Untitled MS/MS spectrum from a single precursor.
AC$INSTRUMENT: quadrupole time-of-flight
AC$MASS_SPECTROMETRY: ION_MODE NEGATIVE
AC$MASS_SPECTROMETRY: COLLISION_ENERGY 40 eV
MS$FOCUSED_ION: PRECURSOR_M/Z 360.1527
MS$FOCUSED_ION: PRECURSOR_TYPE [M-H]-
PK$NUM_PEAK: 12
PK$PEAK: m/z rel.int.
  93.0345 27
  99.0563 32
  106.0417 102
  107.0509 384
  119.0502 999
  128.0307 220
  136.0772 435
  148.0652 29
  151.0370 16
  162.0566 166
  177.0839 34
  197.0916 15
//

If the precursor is [M-H]-, then M = 360.1527 + 1.0073 = 361.1600 Da.
Accurate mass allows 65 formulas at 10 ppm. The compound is C19H21F2N3O2 (-0.6 ppm, 10 rings plus double bonds).
Breaking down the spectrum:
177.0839 C10H10FN2-, loss of C9H10FNO2
162.0566 C9H8NO2-, loss of C10H12F2N2
136.0772 C8H10NO-, loss of C11H10F2N2O
128.0307 C6H4F2N-, loss of C13H16N2O2
119.0502 C8H7O-, loss of C11H13F2N3O
99.0563 C4H7N2O-, loss of C15H13F2NO
Product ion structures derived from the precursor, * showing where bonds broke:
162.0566 *C(=O)NCCc1cccc(O)c1
136.0772 *NCCc1cccc(O)c1
128.0307 *N(*)c1c(F)cccc1F
119.0502 *CCc1cccc(O)c1
The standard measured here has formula C19H21F2N3O2 and structure O=C(NCCc1cccc(O)c1)NC1CCN(c2c(F)cccc2F)C1.
Isomers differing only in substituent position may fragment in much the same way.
